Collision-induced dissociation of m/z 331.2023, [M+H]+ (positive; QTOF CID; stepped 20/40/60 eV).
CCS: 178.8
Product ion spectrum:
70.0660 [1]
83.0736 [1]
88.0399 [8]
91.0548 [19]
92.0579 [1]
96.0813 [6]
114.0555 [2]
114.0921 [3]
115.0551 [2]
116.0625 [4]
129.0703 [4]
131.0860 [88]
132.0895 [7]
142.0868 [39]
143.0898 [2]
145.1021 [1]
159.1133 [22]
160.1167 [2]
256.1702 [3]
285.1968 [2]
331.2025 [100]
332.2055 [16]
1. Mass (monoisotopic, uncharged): 330.1943
2. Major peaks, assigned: 159.1133 C7H15N2O2+, 142.0868 C7H12NO2+, 131.0860 C10H11+, 129.0703 C10H9+, 116.0625 C9H8+, 96.0813 C6H10N+, 91.0548 C7H7+, 88.0399 C3H6NO2+
3. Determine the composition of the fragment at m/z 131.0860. C10H11+
4. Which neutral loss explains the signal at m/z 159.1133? C12H12O
5. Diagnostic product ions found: 91.0548 = benzyl/tropylium
6. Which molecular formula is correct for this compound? C19H26N2O3
7. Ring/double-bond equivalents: 8
8. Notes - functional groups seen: carboxylic acid, amide, tertiary amine, benzene ring, piperidine
9. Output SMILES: C(=O)(O)CN1CCC(NC(=O)CC2CCCc3ccccc32)CC1
10. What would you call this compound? 2-{4-[2-(1,2,3,4-tetrahydronaphthalen-1-yl)acetamido]piperidin-1-yl}acetic acid
